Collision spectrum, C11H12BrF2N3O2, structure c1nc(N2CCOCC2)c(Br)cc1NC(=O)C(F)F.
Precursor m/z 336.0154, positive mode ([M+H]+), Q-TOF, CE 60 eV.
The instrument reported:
107.061:14 117.045:24 118.041:14 118.053:36 144.056:100 164.063:21 180.940:22[C6H2BrN2+] 185.979:18 196.971:42[C7H6BrN2+] 197.967:32 200.946:14[C6H3BrFN2+] 221.968:13 223.982:75[C8H7BrN3+] 243.988:20[C8H8BrFN3+]
Ion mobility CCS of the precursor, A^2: 163.8
